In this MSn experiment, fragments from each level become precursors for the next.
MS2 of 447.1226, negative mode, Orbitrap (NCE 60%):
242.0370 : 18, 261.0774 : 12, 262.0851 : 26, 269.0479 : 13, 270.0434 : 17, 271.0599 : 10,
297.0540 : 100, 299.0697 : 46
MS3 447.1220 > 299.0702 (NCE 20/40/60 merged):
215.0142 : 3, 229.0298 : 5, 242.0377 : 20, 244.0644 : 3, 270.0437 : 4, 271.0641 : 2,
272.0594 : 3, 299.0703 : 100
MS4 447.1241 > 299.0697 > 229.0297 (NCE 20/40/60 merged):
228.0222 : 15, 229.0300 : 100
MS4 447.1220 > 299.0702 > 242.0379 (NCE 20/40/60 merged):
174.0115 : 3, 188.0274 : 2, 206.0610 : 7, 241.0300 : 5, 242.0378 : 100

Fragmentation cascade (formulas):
C24H20ClN4O3- -(C9H8O2)-> C15H12ClN4O-
adduct: [M-H]-
formula: C24H21ClN4O3
smiles: COc1ccccc1CC(=O)N1CCc2c(nc3cc(-c4ccccc4Cl)[nH]n3c2=O)C1
